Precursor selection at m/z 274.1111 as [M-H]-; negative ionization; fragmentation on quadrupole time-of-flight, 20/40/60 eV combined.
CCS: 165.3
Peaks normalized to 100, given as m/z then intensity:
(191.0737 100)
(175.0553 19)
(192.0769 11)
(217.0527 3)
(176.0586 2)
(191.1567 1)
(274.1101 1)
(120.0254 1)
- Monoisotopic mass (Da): 275.1182
- Precursor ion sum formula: C13H13FN5O-
- Which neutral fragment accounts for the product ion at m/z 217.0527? C3H7N
- Neutral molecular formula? C13H14FN5O
- Structural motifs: urea; benzene ring; aryl fluoride
- Inferred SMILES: O=C(NCc1nc(-c2ccc(F)cc2)n[nH]1)NC1CC1
